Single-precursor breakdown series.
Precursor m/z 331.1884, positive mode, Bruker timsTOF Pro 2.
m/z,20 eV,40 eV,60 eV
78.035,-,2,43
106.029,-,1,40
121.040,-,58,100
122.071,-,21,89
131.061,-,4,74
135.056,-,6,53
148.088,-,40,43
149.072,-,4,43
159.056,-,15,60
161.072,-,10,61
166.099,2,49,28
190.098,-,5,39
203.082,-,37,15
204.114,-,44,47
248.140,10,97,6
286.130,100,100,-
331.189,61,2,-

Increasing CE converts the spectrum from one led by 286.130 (C14H16N5O2+) to one led by 121.040 (C6H5N2O+).
{"adduct": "[M+H]+", "fragments": "286.130 C14H16N5O2+, 248.140 C13H18N3O2+, 204.114 C11H14N3O+, 203.082 C11H11N2O2+, 190.098 C10H12N3O+, 166.099 C8H12N3O+, 161.072 C9H9N2O+, 159.056 C9H7N2O+", "formula": "C16H22N6O2", "smiles": "n1cc(C(=O)N(C)C)ccc1NCC1CCC(c2nc(C)n[nH]2)O1"}
